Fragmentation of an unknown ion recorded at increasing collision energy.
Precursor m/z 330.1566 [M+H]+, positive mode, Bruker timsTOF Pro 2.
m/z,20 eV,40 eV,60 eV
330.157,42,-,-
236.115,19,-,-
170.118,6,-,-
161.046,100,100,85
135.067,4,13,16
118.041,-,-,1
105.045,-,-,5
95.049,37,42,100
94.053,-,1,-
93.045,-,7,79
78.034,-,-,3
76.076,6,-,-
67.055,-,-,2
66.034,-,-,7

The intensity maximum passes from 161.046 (C7H5N4O+) at low energy to 95.049 (C6H7O+) at high energy.
{"formula": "C16H19N5O3", "smiles": "COCCN(Cc1ccc(C)o1)C(=O)Nc1nnc2ccccn12"}
